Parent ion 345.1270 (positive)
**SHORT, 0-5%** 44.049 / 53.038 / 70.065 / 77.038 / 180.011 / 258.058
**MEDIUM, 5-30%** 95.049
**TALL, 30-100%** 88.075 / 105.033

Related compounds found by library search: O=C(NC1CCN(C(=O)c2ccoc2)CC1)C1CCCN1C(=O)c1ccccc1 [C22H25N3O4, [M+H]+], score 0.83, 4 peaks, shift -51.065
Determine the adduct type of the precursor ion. [M+H]+
Candidate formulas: C18H20N2O3S (+0.8 ppm), C10H16N8O6 (+1.3 ppm), C14H23ClF2O5 (-1.4 ppm), C11H23ClFN4O3P (+4.9 ppm); 42 CHNOPSFCl formulas within 5 ppm
What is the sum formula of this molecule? C18H20N2O3S
Fragmentation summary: 258.058 C14H12NO2S+; 105.033 C7H5O+; 88.075 C4H10NO+; 70.065 C4H8N+
Substructure-indicative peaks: 105.033 = benzoyl
Double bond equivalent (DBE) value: 10
Which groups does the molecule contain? amide, benzene ring, morpholine, thiophene
Top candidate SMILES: Cc1sc(NC(=O)c2ccccc2)c(C(=O)N2CCOCC2)c1C
Molecule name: N-[4,5-dimethyl-3-(4-morpholinylcarbonyl)-2-thienyl]benzamide
Instrument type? Orbitrap ID-X
Collision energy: NCE 60
